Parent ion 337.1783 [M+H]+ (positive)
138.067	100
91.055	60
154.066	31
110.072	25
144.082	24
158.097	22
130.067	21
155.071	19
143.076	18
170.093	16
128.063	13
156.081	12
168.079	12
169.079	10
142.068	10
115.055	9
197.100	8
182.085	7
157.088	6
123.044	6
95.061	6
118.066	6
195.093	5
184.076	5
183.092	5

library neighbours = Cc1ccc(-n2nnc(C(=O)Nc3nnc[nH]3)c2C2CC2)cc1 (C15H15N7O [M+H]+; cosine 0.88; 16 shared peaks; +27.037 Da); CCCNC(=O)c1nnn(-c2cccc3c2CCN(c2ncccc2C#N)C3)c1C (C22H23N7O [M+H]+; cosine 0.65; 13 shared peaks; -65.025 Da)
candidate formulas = C18H20N6O (+3.5 ppm), C23H22F2 (+6.1 ppm), C20H29ClS (+9.4 ppm); 39 CHNOPSFCl formulas within 10 ppm
formula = C18H20N6O
smiles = Cc1ccc(-n2nnc(C(=O)Nc3cc(C)nn3C)c2C2CC2)cc1
name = 5-cyclopropyl-N-(1,3-dimethyl-1H-pyrazol-5-yl)-1-(4-methylphenyl)-1H-1,2,3-triazole-4-carboxamide
instrument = Bruker timsTOF Pro 2
collision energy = 60 eV
ccs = 190.1
